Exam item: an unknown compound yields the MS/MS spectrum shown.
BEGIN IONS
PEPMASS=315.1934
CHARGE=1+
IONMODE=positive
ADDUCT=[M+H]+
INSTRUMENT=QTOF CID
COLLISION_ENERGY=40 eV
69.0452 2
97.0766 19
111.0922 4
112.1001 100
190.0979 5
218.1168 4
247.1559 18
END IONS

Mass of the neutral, [M+H]+ basis: 315.1934 - 1.0073 = 314.1861 Da
Formula: C16H22N6O, +2.0 ppm, RDBE 9 (one of 23 candidates at 10 ppm).
Annotated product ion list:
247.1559 C13H19N4O+, loss of C3H4N2
218.1168 C11H14N4O+, loss of C5H9N2
190.0979 C10H12N3O+, loss of C6H11N3
112.1001 C6H12N2+, loss of C10H11N4O
111.0922 C6H11N2+, loss of C10H12N4O
97.0766 C5H9N2+, loss of C11H14N4O
Fragmentation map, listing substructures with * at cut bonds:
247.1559 *C1CN(C(=O)c2cc(C)nc(C)n2)CCN1CC
218.1168 *C1CN(C(=O)c2cc(C)nc(C)n2)CCN1*
190.0979 *CCN(C*)C(=O)c1cc(C)nc(C)n1
112.1001 *C1CN(*)CCN1CC
Verdict: CCN1CCN(C(=O)c2cc(C)nc(C)n2)CC1c1ncc[nH]1 (formula C16H22N6O).
